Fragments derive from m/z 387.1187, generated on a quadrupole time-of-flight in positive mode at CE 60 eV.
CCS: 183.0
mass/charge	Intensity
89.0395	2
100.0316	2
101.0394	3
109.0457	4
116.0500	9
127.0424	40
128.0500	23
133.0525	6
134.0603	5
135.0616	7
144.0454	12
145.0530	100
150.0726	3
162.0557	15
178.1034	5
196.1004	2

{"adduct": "[M+H]+", "formula": "C20H19FN2O3S", "fragments": "135.0616 C9H8F+, 128.0500 C9H6N+, 116.0500 C8H6N+", "diagnostic_ions": "109.0457 = fluorobenzyl", "groups": "sulfonamide; benzene ring; pyridine; pyrrolidine; aryl fluoride", "smiles": "O=c1ccc2cc(S(=O)(=O)N3CCCC3Cc3ccc(F)cc3)ccc2[nH]1"}
